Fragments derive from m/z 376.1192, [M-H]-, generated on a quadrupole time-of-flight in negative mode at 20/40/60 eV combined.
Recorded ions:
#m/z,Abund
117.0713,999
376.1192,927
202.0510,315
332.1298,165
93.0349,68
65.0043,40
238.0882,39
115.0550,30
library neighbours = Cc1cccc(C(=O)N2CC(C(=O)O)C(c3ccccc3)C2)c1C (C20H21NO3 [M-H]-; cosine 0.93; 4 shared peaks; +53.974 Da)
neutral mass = 377.1263
formula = C22H19NO5
fragments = 332.1298 C21H18NO3-; 202.0510 C11H8NO3-; 117.0713 C9H9-; 93.0349 C6H5O-; 65.0043 C4HO-
smiles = O=C(O)C1CN(C(=O)c2ccc(Oc3ccccc3)o2)CC1c1ccccc1
